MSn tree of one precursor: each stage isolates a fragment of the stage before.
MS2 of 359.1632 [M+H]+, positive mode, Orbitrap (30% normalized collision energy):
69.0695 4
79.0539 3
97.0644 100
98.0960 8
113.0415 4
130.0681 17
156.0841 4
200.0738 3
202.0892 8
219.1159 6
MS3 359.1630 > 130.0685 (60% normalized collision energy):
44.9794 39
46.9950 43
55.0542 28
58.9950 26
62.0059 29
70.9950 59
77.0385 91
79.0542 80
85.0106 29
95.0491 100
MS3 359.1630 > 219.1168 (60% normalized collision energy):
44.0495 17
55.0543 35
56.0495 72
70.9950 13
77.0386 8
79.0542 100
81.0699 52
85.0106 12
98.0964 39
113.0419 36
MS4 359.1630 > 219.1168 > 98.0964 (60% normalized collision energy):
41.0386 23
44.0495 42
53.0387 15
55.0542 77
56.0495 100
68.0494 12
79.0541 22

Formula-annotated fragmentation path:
C16H27N2O5S+ -(C10H15NO5)-> C6H12NS+
C16H27N2O5S+ -(C7H8O3)-> C9H19N2O2S+ -(C3H7NO2S)-> C6H12N+
formula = C16H26N2O5S
smiles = C(CCC=C(NC(=O)C1CC1(C)C)C(=O)O)CSCC(N)C(=O)O
name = Cilastatin
